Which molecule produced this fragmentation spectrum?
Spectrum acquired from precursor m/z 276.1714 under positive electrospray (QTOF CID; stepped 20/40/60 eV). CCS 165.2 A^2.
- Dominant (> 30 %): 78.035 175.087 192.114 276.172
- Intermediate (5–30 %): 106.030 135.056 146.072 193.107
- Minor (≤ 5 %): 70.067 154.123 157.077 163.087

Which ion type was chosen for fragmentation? [M+H]+
State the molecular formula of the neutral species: C15H21N3O2
Structure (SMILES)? CCCCC(=O)NC1CCN(C(=O)c2ccccn2)C1
